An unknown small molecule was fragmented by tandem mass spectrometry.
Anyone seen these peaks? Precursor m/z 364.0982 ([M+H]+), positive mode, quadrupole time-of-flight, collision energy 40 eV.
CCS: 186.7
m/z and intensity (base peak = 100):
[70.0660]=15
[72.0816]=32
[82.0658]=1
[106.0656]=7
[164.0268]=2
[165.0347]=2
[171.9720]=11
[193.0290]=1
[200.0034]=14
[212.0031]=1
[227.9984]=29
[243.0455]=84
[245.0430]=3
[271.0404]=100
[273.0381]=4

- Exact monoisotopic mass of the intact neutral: 363.0905
- What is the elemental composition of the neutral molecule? C18H19Cl2N3O
- Equivalents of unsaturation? 10
- Which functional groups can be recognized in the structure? lactam, tertiary amine, benzene ring, pyridine, aryl chloride
- Identify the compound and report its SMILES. CN(CCc1ccccn1)C1CCN(c2ccc(Cl)c(Cl)c2)C1=O
- Title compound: 1-(3,4-dichlorophenyl)-3-{methyl[2-(pyridin-2-yl)ethyl]amino}pyrrolidin-2-one
